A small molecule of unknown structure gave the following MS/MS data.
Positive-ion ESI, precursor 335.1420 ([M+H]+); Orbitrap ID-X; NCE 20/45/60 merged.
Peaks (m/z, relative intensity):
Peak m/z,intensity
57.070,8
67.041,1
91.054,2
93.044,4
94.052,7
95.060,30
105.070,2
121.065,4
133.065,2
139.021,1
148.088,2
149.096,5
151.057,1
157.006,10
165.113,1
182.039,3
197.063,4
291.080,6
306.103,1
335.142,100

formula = C17H22N2O3S
smiles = CCOc1ccc(C(C)(C)C)cc1S(=O)(=O)Nc1ccncc1
